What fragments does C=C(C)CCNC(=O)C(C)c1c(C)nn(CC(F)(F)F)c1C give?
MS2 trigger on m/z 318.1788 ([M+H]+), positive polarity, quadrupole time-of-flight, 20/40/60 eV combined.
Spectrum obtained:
[
124.037	0.041
135.092	0.057
150.053	0.113
165.080	0.041
185.089	0.033
205.096	1.000
262.117	0.034
318.180	0.766
]
Collision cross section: 176.0
